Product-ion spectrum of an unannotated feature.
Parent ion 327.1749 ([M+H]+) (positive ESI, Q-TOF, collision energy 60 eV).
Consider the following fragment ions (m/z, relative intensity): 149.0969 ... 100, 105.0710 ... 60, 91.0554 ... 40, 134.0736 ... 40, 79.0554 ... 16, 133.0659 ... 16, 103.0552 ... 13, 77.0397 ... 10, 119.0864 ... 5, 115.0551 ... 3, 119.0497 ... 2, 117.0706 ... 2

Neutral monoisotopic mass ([M+H]+): 327.1749 - 1.0073 = 326.1676 Da
Accurate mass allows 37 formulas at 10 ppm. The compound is C16H26N2O3S (+3.7 ppm, 5 rings plus double bonds).
The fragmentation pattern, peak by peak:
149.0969 C10H13O+, loss of C6H14N2O2S
134.0736 C9H10O+, loss of C7H17N2O2S
133.0659 C9H9O+, loss of C7H18N2O2S
119.0864 C9H11+, loss of C7H16N2O3S
105.0710 C8H9+, loss of C8H18N2O3S
103.0552 C8H7+, loss of C8H20N2O3S
91.0554 C7H7+, loss of C9H20N2O3S; benzyl/tropylium
77.0397 C6H5+, loss of C10H22N2O3S; phenyl
Verdict: CCNS(=O)(=O)C1CCN(Cc2cc(C)c(OC)c(C)c2)C1 (formula C16H26N2O3S).
